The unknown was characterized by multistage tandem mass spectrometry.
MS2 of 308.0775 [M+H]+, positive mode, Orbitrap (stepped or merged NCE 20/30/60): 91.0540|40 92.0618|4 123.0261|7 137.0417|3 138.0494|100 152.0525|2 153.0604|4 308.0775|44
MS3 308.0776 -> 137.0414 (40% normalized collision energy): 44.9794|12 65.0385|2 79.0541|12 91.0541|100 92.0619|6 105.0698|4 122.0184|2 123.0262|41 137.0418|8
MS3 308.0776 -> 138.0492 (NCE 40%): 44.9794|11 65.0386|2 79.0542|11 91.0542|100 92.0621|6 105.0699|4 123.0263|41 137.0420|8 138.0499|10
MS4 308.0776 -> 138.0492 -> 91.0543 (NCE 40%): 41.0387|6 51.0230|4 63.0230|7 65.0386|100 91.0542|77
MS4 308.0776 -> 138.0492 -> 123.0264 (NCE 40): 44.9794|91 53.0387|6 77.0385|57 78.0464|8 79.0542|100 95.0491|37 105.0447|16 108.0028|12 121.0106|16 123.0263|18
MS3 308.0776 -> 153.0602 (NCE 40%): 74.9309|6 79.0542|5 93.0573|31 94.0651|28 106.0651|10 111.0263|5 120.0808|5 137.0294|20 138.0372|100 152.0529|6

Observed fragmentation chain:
C15H18NO2S2+ -(C7H9NO2S)-> C8H9S+
C15H18NO2S2+ -(C7H7O2S)-> C8H11NS+
What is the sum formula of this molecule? C15H17NO2S2. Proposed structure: Cc1ccc(S(C)=NS(=O)(=O)c2ccc(C)cc2)cc1.
